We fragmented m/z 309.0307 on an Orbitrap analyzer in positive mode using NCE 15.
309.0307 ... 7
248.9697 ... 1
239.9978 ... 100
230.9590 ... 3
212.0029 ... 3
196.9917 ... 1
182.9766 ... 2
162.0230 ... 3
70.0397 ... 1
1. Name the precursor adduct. [M+H]+
2. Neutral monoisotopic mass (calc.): 308.0232
3. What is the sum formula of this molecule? C13H10Cl2N4O
4. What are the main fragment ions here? 239.9978 C11H8Cl2NO+; 212.0029 C10H8Cl2N+; 162.0230 C10H7Cl+
5. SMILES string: Clc1ccc(Cl)c(-c2ccc(CNn3cnnc3)o2)c1
